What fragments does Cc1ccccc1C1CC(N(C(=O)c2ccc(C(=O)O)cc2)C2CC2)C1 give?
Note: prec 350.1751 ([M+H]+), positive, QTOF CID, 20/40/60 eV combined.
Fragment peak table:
91.055	10 = C7H7+
103.055	4 = C8H7+
105.070	34 = C8H9+
115.055	12 = C9H7+
117.071	17 = C9H9+
121.029	12 = C7H5O2+
127.055	2 = C10H7+
128.063	7 = C10H8+
129.071	13 = C10H9+
130.078	27 = C10H10+
143.087	6 = C11H11+
145.102	100 = C11H13+
149.025	72 = C8H5O3+
206.082	4 = C11H12NO3+
350.175	11 = C22H24NO3+
